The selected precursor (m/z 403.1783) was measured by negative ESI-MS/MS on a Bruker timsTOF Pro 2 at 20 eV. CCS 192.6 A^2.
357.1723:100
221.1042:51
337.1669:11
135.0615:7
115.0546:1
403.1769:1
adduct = [M+HCOO]-
formula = C19H23FN4O2
smiles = Cn1cnnc1C1CC(O)C(CNC(=O)CC=Cc2ccccc2F)C1
